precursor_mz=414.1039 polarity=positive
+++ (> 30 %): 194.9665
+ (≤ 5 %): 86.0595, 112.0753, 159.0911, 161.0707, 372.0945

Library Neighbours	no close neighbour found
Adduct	[M+H]+
Formula	C21H20ClN3O2S
Fragments	194.9665 C9H4ClOS+, 112.0753 C6H10NO+
Smiles	CC(=O)N1CCN(c2ccccc2NC(=O)c2sc3ccccc3c2Cl)CC1
Name	N-[2-(4-acetyl-1-piperazinyl)phenyl]-3-chloro-1-benzothiophene-2-carboxamide
Instrument	Orbitrap ID-X
Collision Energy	45% (normalized)
